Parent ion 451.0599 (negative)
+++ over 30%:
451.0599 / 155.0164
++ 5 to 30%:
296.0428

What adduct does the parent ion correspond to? [M-H]-
How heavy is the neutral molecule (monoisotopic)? 452.0676
Deduce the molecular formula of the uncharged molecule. C20H18F2N2O4S2
2D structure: Cc1ccc(S(=O)(=O)Nc2cc(F)c(F)cc2NS(=O)(=O)c2ccc(C)cc2)cc1
Chemical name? N,N'-(4,5-Difluoro-1,2-phenylene)bis(4-methylbenzenesulfonamide)
MS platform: Orbitrap ID-X
CE: NCE 20%
